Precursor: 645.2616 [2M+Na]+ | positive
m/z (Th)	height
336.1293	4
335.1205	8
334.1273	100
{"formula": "C15H21NO6", "instrument": "Bruker timsTOF Pro 2", "collision_energy": "20 eV", "ccs": "250.1"}
